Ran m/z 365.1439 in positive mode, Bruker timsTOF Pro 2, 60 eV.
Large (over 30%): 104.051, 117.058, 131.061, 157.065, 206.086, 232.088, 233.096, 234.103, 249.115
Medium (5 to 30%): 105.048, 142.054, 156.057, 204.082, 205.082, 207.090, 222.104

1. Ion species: [M+H]+
2. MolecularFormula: C20H20N4OS
3. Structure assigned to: N-{[1-phenyl-3-(pyridin-4-yl)-1H-pyrazol-4-yl]methyl}-2-(prop-2-en-1-ylsulfanyl)acetamide
4. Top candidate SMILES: C=CCSCC(=O)NCc1cn(-c2ccccc2)nc1-c1ccncc1
